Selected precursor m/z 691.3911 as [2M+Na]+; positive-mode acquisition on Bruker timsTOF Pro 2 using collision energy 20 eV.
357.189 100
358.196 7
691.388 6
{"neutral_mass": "334.2005", "formula": "C17H26N4O3", "fragments": "357.189 C17H26N4NaO3+"}
